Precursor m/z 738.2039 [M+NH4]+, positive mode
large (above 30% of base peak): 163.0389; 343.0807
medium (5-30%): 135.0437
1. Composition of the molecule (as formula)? C36H32O16
2. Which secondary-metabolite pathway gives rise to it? Shikimates and Phenylpropanoids / Lignans / Neolignans
3. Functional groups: carboxylic acid; ester; phenol; benzene ring
4. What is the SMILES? c1cc(CC(OC(=O)C2C(C(=O)OC(Cc3ccc(O)c(O)c3)C(=O)O)C(c3ccc(O)c(O)c3)C2c2ccc(O)c(O)c2)C(=O)O)cc(O)c1O
5. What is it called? Sagerinic acid
6. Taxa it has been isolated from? Salvia officinalis
7. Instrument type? Orbitrap ID-X
8. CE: NCE 15/20/60 merged
